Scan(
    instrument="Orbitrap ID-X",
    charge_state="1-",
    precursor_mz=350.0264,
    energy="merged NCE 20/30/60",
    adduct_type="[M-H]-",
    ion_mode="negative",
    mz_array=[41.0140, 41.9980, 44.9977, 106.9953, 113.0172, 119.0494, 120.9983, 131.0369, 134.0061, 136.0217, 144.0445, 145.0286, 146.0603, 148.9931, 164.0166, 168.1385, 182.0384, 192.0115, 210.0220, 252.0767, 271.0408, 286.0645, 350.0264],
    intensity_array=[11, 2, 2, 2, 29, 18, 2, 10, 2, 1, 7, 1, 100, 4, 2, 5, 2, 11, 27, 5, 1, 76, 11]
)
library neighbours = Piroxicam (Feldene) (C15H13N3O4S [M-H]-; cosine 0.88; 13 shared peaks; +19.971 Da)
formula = C14H13N3O4S2
neutral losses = O2S (sulfur dioxide) to 286.0645
class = Benzothiazines
groups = amide, sulfonamide, benzene ring, thiazole
smiles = Cc1cnc(NC(=O)C2=C(O)c3ccccc3S(=O)(=O)N2C)s1
name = meloxicam
